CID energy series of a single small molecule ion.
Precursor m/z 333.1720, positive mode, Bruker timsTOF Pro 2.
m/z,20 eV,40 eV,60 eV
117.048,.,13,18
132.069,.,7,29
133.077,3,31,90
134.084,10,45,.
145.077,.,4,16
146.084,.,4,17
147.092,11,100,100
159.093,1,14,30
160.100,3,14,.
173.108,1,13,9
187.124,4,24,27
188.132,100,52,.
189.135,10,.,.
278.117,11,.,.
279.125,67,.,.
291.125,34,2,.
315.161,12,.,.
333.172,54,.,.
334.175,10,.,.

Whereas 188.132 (C12H16N2+) is the most intense fragment under gentle conditions, 147.092 (C9H11N2+) prevails under harsh ones.
Which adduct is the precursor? [M+H]+. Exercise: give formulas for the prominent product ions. 315.161 C20H19N4+; 291.125 C17H15N4O+; 279.125 C16H15N4O+; 278.117 C16H14N4O+; 188.132 C12H16N2+; 187.124 C12H15N2+; 173.108 C11H13N2+; 160.100 C10H12N2+. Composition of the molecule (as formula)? C20H20N4O. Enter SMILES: Cc1nc(C(=O)N2CCN(CC3CC3)c3ccccc32)ccc1C#N.
